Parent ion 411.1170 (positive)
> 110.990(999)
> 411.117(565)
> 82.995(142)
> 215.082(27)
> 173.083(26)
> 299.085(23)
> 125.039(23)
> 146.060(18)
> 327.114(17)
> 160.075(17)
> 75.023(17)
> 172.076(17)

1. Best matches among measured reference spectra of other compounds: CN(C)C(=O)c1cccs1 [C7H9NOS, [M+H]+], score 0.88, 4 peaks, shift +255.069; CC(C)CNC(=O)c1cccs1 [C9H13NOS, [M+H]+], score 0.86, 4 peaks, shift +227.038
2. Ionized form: [M+H]+
3. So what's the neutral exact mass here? 410.1100
4. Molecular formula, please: C22H19FN2O3S
5. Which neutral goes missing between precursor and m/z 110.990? C17H17FN2O2
6. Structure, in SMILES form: O=C(COc1ccccc1F)Nc1ccc2c(c1)CN(C(=O)c1cccs1)CC2
7. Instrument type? Orbitrap ID-X, MSn scans merged into one pseudo-MS2
8. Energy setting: merged NCE 20/30/40/45/60
